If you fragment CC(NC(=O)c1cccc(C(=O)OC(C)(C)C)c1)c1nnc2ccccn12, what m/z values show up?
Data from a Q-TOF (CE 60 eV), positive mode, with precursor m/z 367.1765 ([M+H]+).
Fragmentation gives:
65.0395:2 66.0345:2 78.0346:10 93.0452:69 120.0561:100[C6H6N3+] 121.0289:38[C7H5O2+] 146.0716:49[C8H8N3+] 149.0240:88[C8H5O3+]
